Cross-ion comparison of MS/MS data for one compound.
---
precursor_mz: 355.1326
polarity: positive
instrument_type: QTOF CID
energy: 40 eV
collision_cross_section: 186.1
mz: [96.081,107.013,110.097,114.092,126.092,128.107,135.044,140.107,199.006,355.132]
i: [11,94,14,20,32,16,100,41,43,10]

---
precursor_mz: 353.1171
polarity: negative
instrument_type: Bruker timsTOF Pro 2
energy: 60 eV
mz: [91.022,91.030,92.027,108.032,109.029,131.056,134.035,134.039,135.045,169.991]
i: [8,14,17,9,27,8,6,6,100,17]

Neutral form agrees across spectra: 354.1253 from 355.1326 as [M+H]+; 354.1244 from 353.1171 as [M-H]-.
Question: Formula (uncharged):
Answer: C16H22N2O5S
Question: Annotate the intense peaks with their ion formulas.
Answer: from the [M+H]+ precursor, 199.006 C8H7O4S+; 140.107 C8H14NO+; 135.044 C8H7O2+; 126.092 C7H12NO+; 107.013 C6H3O2+
Question: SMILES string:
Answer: O=S(=O)(NCC1CN(C2CC2)CCO1)c1cccc2c1OCCO2
